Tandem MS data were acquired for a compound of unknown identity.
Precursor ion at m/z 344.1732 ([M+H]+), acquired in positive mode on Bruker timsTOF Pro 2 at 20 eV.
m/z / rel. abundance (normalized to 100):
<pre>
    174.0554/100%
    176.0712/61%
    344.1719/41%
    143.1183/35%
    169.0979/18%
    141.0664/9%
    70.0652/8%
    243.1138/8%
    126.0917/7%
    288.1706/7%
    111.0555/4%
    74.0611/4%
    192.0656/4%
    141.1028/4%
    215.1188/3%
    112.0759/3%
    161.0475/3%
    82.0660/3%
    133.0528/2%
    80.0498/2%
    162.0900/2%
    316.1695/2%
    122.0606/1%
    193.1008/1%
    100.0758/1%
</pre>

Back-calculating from [M+H]+, 344.1732 - 1.0073 yields a neutral mass of 343.1659 Da.
Candidate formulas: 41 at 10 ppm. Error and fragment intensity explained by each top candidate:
C12H24F3N5OS +1.6 ppm, 98%
C17H21N5O3 +4.3 ppm, 99%
C12H22ClN9O +6.8 ppm, 99%
C11H22N9O2P +7.3 ppm, 99%
C14H23ClFN7 -8.2 ppm, 97%
Tied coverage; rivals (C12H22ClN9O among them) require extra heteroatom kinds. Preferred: C17H21N5O3, +4.3 ppm, RDBE 10.
Fragment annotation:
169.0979 C8H13N2O2+, loss of C9H9N3O
143.1183 C7H15N2O+, loss of C10H7N3O2
141.0664 C6H9N2O2+, loss of C11H13N3O
126.0917 C7H12NO+, loss of C10H10N4O2
111.0555 C5H7N2O+, loss of C12H15N3O2
74.0611 C3H8NO+, loss of C14H14N4O2
70.0652 C4H8N+, loss of C13H14N4O3; pyrrolinium (proline/pyrrolidine immonium)
Pretty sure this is COc1ccc(-n2cc(C(=O)N3CCC4(CNCCO4)C3)nn2)cc1 - formula checks out as C17H21N5O3.
